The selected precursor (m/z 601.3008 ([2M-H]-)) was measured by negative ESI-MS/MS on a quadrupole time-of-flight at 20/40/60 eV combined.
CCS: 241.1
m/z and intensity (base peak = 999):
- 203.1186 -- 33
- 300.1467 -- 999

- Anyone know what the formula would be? C15H19N5O2
- Write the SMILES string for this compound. O=C(NCc1n[nH]c(=O)[nH]1)c1ccc(N2CCCCC2)cc1
- Identity: N-[(5-oxo-4,5-dihydro-1H-1,2,4-triazol-3-yl)methyl]-4-(piperidin-1-yl)benzamide
